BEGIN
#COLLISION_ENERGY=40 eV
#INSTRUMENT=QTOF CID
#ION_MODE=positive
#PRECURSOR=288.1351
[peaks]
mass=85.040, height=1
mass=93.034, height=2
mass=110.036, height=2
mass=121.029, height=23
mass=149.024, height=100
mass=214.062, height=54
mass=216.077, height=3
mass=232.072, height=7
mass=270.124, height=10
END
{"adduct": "[M+H]+", "formula": "C15H17N3O3", "groups": "carboxylic acid, amide, benzene ring, imidazole", "smiles": "C(=O)(O)c1ccc(C(=O)Nc2nccn2CC(C)C)cc1"}
